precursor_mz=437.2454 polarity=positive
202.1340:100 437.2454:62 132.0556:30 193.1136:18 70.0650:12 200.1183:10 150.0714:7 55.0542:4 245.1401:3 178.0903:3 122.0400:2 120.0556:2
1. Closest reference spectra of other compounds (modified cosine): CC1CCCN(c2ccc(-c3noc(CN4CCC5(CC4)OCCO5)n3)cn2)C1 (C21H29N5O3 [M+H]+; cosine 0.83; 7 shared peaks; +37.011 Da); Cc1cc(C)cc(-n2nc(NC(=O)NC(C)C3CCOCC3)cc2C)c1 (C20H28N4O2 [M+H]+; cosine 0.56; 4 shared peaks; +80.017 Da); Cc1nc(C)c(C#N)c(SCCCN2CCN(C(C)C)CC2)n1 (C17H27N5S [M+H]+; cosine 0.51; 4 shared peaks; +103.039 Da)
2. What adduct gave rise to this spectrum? [M+H]+
3. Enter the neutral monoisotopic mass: 436.2387
4. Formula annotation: C24H29FN6O
5. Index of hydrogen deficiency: 13
6. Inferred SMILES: CC1CCN(c2ccc(-c3noc(CN4CCN(c5ccccc5F)CC4)n3)cn2)CC1
7. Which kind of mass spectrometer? Orbitrap ID-X
8. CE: NCE 20/45/60 merged
